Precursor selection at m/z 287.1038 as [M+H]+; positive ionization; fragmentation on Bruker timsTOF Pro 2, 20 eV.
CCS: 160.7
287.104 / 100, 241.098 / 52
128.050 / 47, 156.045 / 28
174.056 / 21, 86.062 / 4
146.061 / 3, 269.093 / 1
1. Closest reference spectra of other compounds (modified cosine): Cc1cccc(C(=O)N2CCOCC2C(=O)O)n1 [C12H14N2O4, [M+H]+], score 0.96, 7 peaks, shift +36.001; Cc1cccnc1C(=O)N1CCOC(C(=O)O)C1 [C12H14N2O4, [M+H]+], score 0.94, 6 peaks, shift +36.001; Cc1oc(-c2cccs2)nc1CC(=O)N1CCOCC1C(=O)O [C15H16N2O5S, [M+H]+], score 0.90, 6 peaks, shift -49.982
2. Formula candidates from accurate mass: C9H16F2N2O6 (-3.9 ppm), C15H14N2O4 (+4.1 ppm), C15H15ClN4 (-7.0 ppm), C8H11FN8O3 (+9.5 ppm); 39 CHNOPSFCl formulas within 10 ppm
3. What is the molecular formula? C15H14N2O4
4. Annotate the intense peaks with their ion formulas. 241.098 C14H13N2O2+, 156.045 C10H6NO+, 128.050 C9H6N+
5. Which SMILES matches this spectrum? O=C(O)C1COCCN1C(=O)c1nccc2ccccc12
